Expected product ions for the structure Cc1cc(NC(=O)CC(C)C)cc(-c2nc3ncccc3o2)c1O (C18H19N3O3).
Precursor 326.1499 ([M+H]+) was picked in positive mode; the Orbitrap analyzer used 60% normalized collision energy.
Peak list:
Dominant (>30%): 57.070 [C4H9+],91.054 [C7H7+],112.039,242.092 [C13H12N3O2+] | Intermediate (5-30%): 56.049 [C3H6N+],122.060 [C7H8NO+],214.097 [C12H12N3O+],326.150 [C18H20N3O3+]
